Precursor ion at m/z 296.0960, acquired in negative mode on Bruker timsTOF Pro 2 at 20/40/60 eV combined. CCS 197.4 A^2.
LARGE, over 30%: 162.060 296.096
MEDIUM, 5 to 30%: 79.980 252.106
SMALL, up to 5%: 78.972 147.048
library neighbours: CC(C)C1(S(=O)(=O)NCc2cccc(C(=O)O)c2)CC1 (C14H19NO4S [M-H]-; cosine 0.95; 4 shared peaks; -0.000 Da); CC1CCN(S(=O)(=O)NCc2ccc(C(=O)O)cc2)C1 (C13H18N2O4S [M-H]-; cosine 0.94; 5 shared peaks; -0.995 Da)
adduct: [M-H]-
formula: C14H19NO4S
fragments: 252.106 C13H18NO2S-, 162.060 C6H12NO2S-, 79.980 H2NO2S-, 78.972 HNO2S-
smiles: c1(CNS(=O)(=O)C2(C(C)C)CC2)ccc(C(=O)O)cc1
